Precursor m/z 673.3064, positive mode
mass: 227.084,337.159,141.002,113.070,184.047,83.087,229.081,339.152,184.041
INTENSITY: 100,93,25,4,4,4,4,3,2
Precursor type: [2M+H]+. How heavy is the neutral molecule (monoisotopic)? 336.1508. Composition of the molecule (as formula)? C17H24N2O3S. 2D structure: O=C(c1ccc(SC)o1)N1CCN(C(=O)CC2CCCC2)CC1. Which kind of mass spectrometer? Bruker timsTOF Pro 2. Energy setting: stepped 20/40/60 eV. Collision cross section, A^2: 270.2.
